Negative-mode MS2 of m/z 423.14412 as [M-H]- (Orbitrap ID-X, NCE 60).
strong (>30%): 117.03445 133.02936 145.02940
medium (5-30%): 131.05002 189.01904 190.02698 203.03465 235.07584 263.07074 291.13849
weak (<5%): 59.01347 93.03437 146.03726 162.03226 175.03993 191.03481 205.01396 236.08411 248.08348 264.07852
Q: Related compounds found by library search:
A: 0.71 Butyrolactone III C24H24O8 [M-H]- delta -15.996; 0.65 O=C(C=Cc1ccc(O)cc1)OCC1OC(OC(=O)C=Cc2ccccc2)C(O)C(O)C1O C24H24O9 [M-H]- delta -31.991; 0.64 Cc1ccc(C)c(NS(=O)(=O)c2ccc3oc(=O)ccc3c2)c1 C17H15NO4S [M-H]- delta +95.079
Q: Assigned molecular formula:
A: C24H24O7
Q: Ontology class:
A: Fatty acid esters
Q: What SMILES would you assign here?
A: COC(=O)C1(Cc2ccc(O)c(CC=C(C)C)c2)OC(=O)C(O)=C1c1ccc(O)cc1
Q: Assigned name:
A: butyrolactone i
Q: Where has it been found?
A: Aspergillus terreus, Aspergillus flavipes
